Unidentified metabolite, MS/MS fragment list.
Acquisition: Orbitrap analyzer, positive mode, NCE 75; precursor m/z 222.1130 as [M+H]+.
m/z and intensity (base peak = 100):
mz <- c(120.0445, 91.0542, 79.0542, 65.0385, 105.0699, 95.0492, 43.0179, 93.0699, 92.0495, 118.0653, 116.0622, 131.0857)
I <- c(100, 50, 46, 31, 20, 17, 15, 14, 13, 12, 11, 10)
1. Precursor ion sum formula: C12H16NO3+
2. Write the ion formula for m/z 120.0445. C7H6NO+
3. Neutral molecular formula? C12H15NO3
4. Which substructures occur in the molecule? carboxylic acid, pyridine
5. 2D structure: CC1(C)CCc2[nH]c(=O)c(C(=O)O)cc2C1
